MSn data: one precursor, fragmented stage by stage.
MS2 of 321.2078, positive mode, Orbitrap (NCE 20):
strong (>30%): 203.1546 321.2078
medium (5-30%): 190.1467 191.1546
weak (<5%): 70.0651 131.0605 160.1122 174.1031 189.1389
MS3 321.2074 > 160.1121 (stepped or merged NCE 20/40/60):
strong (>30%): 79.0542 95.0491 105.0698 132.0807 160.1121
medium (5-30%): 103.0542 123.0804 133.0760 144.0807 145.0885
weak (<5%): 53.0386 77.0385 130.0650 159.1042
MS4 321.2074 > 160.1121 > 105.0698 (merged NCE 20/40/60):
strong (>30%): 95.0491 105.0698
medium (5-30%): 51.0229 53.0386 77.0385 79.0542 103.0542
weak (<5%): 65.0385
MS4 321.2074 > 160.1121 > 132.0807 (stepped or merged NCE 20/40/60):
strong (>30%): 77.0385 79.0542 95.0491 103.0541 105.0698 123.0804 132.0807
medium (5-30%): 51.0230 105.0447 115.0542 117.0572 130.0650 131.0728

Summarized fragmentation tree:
C20H25N4+ -(C9H11N3)-> C11H14N+ -(C3H5N)-> C8H9+
C20H25N4+ -(C9H11N3)-> C11H14N+ -(C2H4)-> C9H10N+
Q: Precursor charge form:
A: [M+H]+
Q: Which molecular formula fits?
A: C20H24N4
Q: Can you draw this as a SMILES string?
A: Cc1ccc(N2CCN(Cc3nc4ccccc4[nH]3)CC2)cc1C
